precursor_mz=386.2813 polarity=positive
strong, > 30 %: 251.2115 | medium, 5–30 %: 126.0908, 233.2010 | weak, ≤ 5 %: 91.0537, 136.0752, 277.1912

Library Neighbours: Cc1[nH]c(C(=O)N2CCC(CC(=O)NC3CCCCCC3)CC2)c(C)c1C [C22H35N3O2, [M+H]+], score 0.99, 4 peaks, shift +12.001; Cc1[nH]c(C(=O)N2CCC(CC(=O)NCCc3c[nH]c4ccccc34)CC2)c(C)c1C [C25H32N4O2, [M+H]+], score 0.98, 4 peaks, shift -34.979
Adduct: [M+H]+
Neutral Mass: 385.2729
Candidate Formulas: C20H36FN3O3 (-0.1 ppm), C13H36FN9OS (-1.9 ppm), C14H37FN7O2P (+2.6 ppm), C23H35N3O2 (+2.8 ppm), C20H39ClF3N (+4.4 ppm); 12 CHNOPSFCl formulas within 5 ppm
Formula: C23H35N3O2
Precursor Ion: C23H36N3O2+
Name: N-[2-(CYCLOHEX-1-EN-1-YL)ETHYL]-2-[1-(3,4,5-TRIMETHYL-1H-PYRROLE-2-CARBONYL)PIPERIDIN-4-YL]ACETAMIDE
Smiles: C(=O)(c1[nH]c(C)c(C)c1C)N1CCC(CC(=O)NCCC2=CCCCC2)CC1
Instrument: Orbitrap ID-X
Collision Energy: NCE 20
